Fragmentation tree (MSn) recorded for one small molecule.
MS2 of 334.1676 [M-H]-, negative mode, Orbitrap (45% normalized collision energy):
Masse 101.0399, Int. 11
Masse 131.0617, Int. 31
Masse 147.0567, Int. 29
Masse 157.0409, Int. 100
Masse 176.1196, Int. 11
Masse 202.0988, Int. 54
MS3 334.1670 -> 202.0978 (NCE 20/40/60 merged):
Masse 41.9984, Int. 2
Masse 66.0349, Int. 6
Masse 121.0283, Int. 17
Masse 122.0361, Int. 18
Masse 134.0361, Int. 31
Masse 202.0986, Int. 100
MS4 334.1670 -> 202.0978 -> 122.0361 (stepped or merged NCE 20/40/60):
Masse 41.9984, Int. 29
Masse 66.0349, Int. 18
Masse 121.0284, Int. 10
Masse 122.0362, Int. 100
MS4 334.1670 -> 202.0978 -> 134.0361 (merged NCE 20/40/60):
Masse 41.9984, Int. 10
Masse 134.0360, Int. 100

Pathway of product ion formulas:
C19H20N5O- -(C8H8N2)-> C11H12N3O- -(C6H8)-> C5H4N3O-
C19H20N5O- -(C8H8N2)-> C11H12N3O- -(C5H8)-> C6H4N3O-
{"formula": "C19H21N5O", "smiles": "O=C(Cc1[nH]nc2ccccc12)Nc1cc(C2CC3CCC2C3)[nH]n1"}
